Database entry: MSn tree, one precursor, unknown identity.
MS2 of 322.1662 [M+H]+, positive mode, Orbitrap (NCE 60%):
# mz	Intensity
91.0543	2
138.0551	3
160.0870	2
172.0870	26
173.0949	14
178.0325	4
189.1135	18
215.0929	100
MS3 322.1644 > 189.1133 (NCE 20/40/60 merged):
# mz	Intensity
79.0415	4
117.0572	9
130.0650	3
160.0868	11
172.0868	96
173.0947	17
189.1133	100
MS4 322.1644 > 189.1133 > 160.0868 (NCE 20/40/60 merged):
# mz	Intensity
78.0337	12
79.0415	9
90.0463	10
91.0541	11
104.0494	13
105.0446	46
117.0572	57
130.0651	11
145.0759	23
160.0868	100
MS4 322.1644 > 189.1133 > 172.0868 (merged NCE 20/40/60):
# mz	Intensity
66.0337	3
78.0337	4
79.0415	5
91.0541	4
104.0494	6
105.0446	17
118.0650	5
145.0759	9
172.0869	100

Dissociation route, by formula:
C18H20N5O+ -(C8H7NO)-> C10H13N4+ -(CH3N)-> C9H10N3+
C18H20N5O+ -(C8H7NO)-> C10H13N4+ -(H3N)-> C10H10N3+
1. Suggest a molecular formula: C18H19N5O
2. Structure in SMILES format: Cc1ccccc1NC(=O)NCc1cc(-c2ccncc2)nn1C
